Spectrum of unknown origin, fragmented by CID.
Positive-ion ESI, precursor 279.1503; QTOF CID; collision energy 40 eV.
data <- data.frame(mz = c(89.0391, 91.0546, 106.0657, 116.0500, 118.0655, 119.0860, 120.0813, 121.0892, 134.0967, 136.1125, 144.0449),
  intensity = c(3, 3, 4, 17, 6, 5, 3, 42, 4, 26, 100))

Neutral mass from [M+H]+: 279.1503 - 1.0073 = 278.1430 Da.
My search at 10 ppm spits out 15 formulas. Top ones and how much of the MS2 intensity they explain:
C15H19FN2O2 -0.1 ppm, 100%
C18H18N2O +4.0 ppm, 100%
C8H16F2N8O +5.4 ppm, 88%
C15H22N2OS -8.1 ppm, 100%
Coverage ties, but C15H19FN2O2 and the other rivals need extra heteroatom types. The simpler C18H18N2O is right (+4.0 ppm; RDBE 11).
Product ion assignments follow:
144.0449 C9H6NO+, loss of C9H13N
136.1125 C9H14N+, loss of C9H5NO
134.0967 C9H12N+, loss of C9H7NO
121.0892 C8H11N+, loss of C10H8NO
119.0860 C9H11+, loss of C9H8N2O
118.0655 C8H8N+, loss of C10H11NO
116.0500 C8H6N+, loss of C10H13NO
These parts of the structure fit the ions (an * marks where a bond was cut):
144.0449 *C(=O)c1c[nH]c2ccccc12
136.1125 *Nc1c(C)cc(C)cc1C
134.0967 *Nc1c(C)cc(C)cc1C
119.0860 *c1c(C)cc(C)cc1C
The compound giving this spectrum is N-(2,4,6-trimethylphenyl)-1H-indole-3-carboxamide, C18H18N2O, SMILES Cc1cc(C)c(NC(=O)c2c[nH]c3ccccc23)c(C)c1.
